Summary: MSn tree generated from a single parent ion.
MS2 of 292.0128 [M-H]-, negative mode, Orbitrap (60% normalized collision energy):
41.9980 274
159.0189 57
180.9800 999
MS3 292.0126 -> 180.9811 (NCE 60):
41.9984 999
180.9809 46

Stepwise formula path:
C12H7ClN3O4- -(C5H5NO2)-> C7H2ClN2O2-
Formula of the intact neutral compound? C12H8ClN3O4
Structure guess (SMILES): O=C1CCC(N2C(=O)c3ccnc(Cl)c3C2=O)C(=O)N1
